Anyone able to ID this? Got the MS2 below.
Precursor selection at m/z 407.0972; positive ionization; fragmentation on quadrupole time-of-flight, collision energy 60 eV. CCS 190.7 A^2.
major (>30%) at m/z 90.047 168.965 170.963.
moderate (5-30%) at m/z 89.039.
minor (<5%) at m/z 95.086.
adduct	[M+H]+
formula	C19H23BrN2O3
smiles	C(C(=O)N(C)Cc1ccc(Br)cc1)N1C(=O)CC2(CCCCC2)C1=O
name	N-[(4-bromophenyl)methyl]-2-{1,3-dioxo-2-azaspiro[4.5]decan-2-yl}-N-methylacetamide
